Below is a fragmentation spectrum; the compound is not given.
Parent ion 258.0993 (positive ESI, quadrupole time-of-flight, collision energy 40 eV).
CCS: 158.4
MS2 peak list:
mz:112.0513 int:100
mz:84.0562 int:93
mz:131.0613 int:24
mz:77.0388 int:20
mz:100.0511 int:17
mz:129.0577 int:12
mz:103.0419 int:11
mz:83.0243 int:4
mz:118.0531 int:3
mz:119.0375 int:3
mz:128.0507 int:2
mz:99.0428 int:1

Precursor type [M+H]+; M(neutral) = 258.0993 - 1.0073 = 257.0920 Da.
Got 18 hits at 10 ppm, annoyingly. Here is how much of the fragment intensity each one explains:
C9H12FN5O3 -1.5 ppm, 100%
C12H11N5O2 +2.9 ppm, 100%
C10H16N3O3P -3.5 ppm, 99%
C11H16ClN3O2 -4.2 ppm, 87%
C7H11F4N5O +8.0 ppm, 93%
Candidate C12H11N5O2 preferred (+2.9 ppm, RDBE 10); candidates such as C9H12FN5O3 achieve the same coverage only with more heteroatom kinds.
Fragment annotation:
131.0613 C8H7N2+, loss of C4H5N3O2
118.0531 C7H6N2+, loss of C5H6N3O2
112.0513 C4H6N3O+, loss of C8H6N2O
100.0511 C3H6N3O+, loss of C9H6N2O
84.0562 C3H6N3+, loss of C9H6N2O2
83.0243 C3H3N2O+, loss of C9H9N3O
77.0388 C6H5+, loss of C6H7N5O2; phenyl
This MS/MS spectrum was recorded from n1cn(C)n(Cc2nc(-c3ccccc3)no2)c1=O, which has the formula C12H11N5O2.
